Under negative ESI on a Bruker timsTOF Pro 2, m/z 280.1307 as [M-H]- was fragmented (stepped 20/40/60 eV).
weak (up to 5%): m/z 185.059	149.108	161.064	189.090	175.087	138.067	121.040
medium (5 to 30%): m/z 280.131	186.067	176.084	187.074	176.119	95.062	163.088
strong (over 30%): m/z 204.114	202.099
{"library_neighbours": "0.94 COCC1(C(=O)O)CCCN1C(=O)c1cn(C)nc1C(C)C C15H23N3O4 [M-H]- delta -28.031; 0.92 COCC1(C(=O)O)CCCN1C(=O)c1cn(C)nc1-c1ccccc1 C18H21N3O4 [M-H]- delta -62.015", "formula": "C13H19N3O4", "precursor_ion": "C13H18N3O4-", "fragments": "204.114 C11H14N3O-; 202.099 C11H12N3O-; 186.067 C10H8N3O-; 176.119 C10H14N3-; 176.084 C9H10N3O-", "smiles": "COCC1(C(=O)O)CCCN1C(=O)c1cn(C)nc1C"}
